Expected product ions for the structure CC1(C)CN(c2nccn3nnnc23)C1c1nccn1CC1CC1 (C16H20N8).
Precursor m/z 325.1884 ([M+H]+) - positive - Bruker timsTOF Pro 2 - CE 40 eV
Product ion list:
177.139:72 175.099:5 135.092:8 133.076:4 123.092:100 121.077:4 121.052:16 94.041:17
